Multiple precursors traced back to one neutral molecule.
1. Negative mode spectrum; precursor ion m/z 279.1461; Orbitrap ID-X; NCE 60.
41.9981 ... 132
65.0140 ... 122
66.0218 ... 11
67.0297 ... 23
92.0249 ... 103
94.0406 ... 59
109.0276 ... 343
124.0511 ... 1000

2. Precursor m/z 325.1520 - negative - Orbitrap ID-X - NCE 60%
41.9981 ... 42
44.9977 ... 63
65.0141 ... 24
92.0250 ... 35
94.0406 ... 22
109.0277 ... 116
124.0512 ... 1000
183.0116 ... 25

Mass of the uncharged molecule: 280.1534 from 279.1461 as [M-H]-; 280.1538 from 325.1520 as [M+HCOO]-.
FORMULA: C13H20N4O3
FRAGMENTS: from the [M+HCOO]- precursor, 124.0512 C5H6N3O-; 109.0277 C4H3N3O-; 92.0250 C4H2N3-; 41.9981 CNO-
SMILES: N(C(=O)Nc1ccnc(OC)n1)C1CCOC(C)(C)C1
